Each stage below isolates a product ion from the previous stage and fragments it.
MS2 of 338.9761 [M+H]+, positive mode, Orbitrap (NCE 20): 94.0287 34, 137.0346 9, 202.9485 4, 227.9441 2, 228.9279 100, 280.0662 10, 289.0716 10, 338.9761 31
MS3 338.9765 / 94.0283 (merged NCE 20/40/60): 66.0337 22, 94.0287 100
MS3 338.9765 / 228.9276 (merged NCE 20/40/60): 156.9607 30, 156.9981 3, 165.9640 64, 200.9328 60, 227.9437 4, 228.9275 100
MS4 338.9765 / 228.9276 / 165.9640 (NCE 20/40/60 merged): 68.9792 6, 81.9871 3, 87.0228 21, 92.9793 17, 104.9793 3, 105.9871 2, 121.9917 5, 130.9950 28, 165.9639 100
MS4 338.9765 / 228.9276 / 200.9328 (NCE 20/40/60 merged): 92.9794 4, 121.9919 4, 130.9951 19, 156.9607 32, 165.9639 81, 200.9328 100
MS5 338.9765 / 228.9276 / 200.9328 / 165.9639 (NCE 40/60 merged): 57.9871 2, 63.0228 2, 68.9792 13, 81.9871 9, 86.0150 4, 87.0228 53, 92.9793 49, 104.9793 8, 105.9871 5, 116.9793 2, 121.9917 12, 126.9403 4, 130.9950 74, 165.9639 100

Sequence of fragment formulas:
C14H9Cl2N2O2S+, minus C9H5Cl2NOS gives C5H4NO+
C14H9Cl2N2O2S+, minus C5H6N2O gives C9H3Cl2OS+, minus CClO gives C8H3ClS+
C14H9Cl2N2O2S+, minus C5H6N2O gives C9H3Cl2OS+, minus CO gives C8H3Cl2S+, minus Cl gives C8H3ClS+
- Which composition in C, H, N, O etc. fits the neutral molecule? C14H8Cl2N2O2S
- Which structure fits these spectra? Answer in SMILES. O=C(NN=Cc1ccoc1)c1sc2cccc(Cl)c2c1Cl
